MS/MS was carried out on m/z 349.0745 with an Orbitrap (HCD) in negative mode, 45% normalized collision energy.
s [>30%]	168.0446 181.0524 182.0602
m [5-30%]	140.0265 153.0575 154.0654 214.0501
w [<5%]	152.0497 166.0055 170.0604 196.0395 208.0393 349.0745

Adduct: [M-H]-
Formula: C20H15ClN2O2
Groups: amide, lactam, benzene ring, aryl chloride
Smiles: Cc1cc(Cl)ccc1NC(=O)CN1C(=O)c2cccc3cccc1c23
